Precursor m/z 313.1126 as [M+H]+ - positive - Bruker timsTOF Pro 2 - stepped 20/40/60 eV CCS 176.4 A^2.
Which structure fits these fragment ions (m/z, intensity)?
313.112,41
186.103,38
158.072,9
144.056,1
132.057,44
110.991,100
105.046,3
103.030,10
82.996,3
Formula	C16H16N4OS
Smiles	N#Cc1ccc(N2CCC(NC(=O)c3cccs3)CC2)nc1
